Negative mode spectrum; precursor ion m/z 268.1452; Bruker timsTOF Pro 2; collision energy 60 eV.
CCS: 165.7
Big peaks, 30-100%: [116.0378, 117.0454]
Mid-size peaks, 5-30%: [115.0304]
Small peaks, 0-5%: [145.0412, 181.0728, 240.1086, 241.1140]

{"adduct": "[M-H-H2O]-", "formula": "C16H21N3O2", "smiles": "OC(=O)C1CCCN(c2cc(C3CC3)nc(C3CC3)n2)C1"}
